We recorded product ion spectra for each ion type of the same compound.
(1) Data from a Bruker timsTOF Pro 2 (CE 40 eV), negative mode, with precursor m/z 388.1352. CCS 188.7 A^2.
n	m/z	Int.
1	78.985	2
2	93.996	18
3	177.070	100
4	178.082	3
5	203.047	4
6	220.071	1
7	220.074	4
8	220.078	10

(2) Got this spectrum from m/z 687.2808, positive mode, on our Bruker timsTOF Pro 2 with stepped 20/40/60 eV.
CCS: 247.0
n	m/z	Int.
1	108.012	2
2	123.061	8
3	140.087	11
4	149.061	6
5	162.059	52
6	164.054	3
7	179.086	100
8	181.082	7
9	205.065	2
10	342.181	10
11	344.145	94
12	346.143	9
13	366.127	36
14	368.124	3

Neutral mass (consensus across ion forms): 343.1370 from 388.1352 as [M+HCOO]-; 343.1368 from 687.2808 as [2M+H]+
formula: C15H22FN3O3S
fragments: from the [2M+H]+ precursor, 140.087 C8H11FN+; 123.061 C8H8F+
name: 1-[2-(4-fluorophenyl)ethyl]-3-(1-methanesulfonylpiperidin-3-yl)urea
smiles: CS(=O)(=O)N1CCCC(NC(=O)NCCc2ccc(F)cc2)C1
